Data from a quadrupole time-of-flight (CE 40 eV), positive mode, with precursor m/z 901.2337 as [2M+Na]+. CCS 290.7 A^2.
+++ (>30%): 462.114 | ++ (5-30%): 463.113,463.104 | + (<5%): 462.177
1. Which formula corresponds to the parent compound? C19H25N3O5S2
